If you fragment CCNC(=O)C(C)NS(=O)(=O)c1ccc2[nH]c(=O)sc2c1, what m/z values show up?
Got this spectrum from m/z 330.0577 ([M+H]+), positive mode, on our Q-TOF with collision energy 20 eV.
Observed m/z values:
213.9632:100[C7H4NO3S2+] 257.0054:95[C9H9N2O3S2+] 197.9683:30[C7H4NO2S2+] 284.0529:25[C11H14N3O2S2+] 179.0492:23[C5H11N2O3S+] 330.0593:20[C12H16N3O4S2+] 150.0006:14[C7H4NOS+] 117.1026:11[C5H13N2O+] 312.0477:10[C12H14N3O3S2+] 241.0100:8[C9H9N2O2S2+]
